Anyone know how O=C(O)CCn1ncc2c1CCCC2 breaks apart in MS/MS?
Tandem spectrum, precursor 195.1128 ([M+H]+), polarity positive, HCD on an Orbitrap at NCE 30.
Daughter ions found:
strong (>30%): 123.0915
medium (5-30%): 55.0177 135.0916 177.1023 195.1128
weak (<5%): 73.0282
